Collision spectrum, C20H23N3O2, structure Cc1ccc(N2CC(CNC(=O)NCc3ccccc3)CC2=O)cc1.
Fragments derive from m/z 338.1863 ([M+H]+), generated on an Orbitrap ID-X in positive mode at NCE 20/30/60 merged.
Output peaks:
• mz[205.1334]=100
• mz[91.0538]=64
• mz[98.0596]=19
• mz[188.1068]=10
• mz[338.1862]=9
• mz[321.1598]=8
• mz[149.0594]=6
• mz[120.0804]=6
• mz[295.1808]=6
• mz[107.0725]=4
• mz[231.1128]=4
• mz[55.0539]=4
• mz[108.0804]=4
• mz[55.0175]=3
• mz[158.0960]=2
